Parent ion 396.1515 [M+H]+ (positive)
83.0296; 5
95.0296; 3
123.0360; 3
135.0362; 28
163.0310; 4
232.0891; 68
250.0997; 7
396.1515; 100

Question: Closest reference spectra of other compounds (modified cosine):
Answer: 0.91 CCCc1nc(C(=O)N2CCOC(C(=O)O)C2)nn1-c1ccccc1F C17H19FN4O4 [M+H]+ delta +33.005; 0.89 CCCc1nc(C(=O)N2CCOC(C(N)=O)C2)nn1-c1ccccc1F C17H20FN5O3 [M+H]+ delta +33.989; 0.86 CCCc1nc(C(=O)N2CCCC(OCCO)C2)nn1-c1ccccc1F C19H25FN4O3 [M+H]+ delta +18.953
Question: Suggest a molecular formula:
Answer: C17H22FN5O3S
Question: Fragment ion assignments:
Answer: 232.0891 C12H11FN3O+; 95.0296 C6H4F+
Question: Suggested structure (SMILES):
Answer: CCCc1nc(C(=O)N2CCC(NS(C)(=O)=O)C2)nn1-c1ccccc1F
Question: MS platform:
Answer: Bruker timsTOF Pro 2
Question: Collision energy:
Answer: stepped 20/40/60 eV
Question: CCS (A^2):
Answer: 187.9
